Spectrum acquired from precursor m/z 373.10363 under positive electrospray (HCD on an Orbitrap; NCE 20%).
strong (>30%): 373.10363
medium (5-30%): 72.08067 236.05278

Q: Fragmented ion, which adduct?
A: [M+H]+
Q: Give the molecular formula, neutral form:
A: C19H20N2O2S2
Q: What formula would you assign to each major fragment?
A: 236.05278 C15H10NS+; 72.08067 C4H10N+
Q: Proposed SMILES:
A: CCN(CC)S(=O)(=O)c1cccc(-c2csc(-c3ccccc3)n2)c1
